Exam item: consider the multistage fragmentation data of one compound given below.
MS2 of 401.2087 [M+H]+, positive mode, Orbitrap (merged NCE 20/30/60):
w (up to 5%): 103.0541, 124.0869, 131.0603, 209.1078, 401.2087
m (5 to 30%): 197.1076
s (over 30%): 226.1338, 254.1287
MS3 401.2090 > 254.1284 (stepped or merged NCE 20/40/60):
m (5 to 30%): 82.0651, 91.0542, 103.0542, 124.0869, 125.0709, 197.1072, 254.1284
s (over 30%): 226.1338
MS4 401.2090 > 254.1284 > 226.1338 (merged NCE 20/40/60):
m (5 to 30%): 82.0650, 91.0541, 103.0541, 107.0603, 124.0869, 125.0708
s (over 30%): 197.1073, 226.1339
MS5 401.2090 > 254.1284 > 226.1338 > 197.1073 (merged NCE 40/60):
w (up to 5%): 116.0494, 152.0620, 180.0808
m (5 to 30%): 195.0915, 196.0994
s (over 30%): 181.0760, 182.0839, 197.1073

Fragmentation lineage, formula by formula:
C23H25N6O+ -(C8H9N3)-> C15H16N3O+ -(CO)-> C14H16N3+ -(CH3N)-> C13H13N2+
Chemical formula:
C23H24N6O
Q: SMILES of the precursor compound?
Cc1cc(C)nc(NC(Cc2ccccc2)C(=O)NCc2nc3ccccc3[nH]2)n1
